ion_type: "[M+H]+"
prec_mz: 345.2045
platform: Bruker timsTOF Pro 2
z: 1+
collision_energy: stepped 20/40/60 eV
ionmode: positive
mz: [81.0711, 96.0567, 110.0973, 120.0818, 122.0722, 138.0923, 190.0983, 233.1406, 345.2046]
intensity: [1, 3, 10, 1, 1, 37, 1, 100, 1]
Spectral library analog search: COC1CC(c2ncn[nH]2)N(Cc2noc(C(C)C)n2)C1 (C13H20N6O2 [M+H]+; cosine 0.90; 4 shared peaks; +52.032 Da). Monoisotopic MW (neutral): 344.1961. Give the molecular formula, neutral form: C17H24N6O2. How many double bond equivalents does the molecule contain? 9. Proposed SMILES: CCCc1noc(C(C)N2CCC(C(=O)Nc3ncccn3)CC2)n1. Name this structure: 1-[1-(3-propyl-1,2,4-oxadiazol-5-yl)ethyl]-N-(pyrimidin-2-yl)piperidine-4-carboxamide.
